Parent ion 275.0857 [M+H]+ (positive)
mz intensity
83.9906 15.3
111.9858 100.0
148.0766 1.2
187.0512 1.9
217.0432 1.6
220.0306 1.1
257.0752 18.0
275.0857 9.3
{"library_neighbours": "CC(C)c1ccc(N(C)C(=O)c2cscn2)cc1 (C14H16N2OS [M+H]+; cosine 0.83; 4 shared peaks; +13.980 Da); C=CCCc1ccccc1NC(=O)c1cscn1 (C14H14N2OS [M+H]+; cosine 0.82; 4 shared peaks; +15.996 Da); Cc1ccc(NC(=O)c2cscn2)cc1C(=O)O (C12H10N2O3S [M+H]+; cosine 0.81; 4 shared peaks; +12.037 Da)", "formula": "C14H14N2O2S", "smiles": "C=C(C)COc1cccc(NC(=O)c2cscn2)c1", "name": "N-{3-[(2-methylprop-2-en-1-yl)oxy]phenyl}-1,3-thiazole-4-carboxamide", "instrument": "Bruker timsTOF Pro 2", "collision_energy": "20/40/60 eV combined", "ccs": "164.5"}
